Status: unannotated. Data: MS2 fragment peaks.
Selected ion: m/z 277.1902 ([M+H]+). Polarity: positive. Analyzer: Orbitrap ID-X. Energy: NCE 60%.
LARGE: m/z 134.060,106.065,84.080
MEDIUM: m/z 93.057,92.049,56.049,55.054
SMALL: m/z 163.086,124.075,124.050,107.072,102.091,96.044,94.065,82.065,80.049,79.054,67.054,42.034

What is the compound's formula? C16H24N2O2. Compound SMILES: CC(C)OC1CCN(C(=O)CCc2cccnc2)CC1.
